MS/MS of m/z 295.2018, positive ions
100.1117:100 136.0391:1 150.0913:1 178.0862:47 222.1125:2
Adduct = [M+H]+
Candidate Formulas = C16H26N2O3 (+0.6 ppm), C14H28F2N2S (+1.4 ppm), C11H27ClN6O (+3.5 ppm); 6 CHNOPSFCl formulas within 5 ppm
Formula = C16H26N2O3
Fragments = 178.0862 C10H12NO2+; 100.1117 C6H14N+
Class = Benzoic acids and derivatives
Smiles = CCCOc1cc(N)ccc1C(=O)OCCN(CC)CC
Name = Propoxycaine
Instrument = Orbitrap ID-X
Collision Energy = NCE 20%
